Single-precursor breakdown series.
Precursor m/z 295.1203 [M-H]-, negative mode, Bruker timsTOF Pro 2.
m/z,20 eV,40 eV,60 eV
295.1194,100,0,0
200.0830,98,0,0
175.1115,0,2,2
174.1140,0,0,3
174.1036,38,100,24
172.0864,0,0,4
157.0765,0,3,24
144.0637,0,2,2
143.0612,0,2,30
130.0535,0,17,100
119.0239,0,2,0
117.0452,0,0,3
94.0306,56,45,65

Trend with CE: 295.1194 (C16H15N4O2-) dominant early, 130.0535 (C8H6N2-) dominant late.
1. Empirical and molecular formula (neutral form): C16H16N4O2
2. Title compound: N-[3-(1H-1,3-benzodiazol-2-yl)propyl]-6-hydroxypyridine-3-carboxamide
3. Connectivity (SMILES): O=C(NCCCc1nc2ccccc2[nH]1)c1ccc(O)nc1
